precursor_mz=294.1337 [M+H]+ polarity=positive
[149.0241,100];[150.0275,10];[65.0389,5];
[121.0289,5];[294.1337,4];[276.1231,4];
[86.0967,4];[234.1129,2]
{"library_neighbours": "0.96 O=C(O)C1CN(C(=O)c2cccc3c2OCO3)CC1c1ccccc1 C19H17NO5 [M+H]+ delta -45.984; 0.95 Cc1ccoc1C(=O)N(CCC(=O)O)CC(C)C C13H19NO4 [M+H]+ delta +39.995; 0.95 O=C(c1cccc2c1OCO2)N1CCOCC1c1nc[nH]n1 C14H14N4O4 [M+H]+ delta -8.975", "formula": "C15H19NO5", "smiles": "C(C(C)C)N(CCC(=O)O)C(=O)c1cccc2c1OCO2", "instrument": "Bruker timsTOF Pro 2", "collision_energy": "stepped 20/40/60 eV", "ccs": "163.1"}
